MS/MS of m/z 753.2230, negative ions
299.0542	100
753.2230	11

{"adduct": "[M-H]-", "formula": "C34H42O19", "precursor_ion": "C34H41O19-", "rdbe": "14", "np_class": "Shikimates and Phenylpropanoids > Flavonoids > Flavonols", "smiles": "COc1cc(O)c2c(=O)c(OC3OC(COC4OC(C)C(O)C(OC5OC(C)C(O)C(O)C5O)C4O)C(O)C(O)C3O)c(-c3ccc(O)cc3)oc2c1", "name": "Catharticin", "reported_from": "Rhamnus thymifolius, Rhamnus disperma, among others", "instrument": "Orbitrap ID-X", "collision_energy": "20% (normalized)"}
